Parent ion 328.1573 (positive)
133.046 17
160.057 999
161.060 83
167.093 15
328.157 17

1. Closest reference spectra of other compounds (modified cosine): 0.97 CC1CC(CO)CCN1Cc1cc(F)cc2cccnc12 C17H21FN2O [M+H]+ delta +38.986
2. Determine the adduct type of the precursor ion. [M+H]+
3. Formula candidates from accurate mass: C17H18FN5O (+1.5 ppm), C11H23ClFN5O3 (+8.2 ppm), C15H28Cl2FNO (-9.7 ppm); 36 CHNOPSFCl formulas within 10 ppm
4. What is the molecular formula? C17H18FN5O
5. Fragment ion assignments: 160.057 C10H7FN+
6. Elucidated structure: O=c1nc(C2CCCN(Cc3cc(F)cc4cccnc34)C2)[nH][nH]1
7. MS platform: Bruker timsTOF Pro 2
8. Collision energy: 40 eV
9. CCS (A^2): 173.9
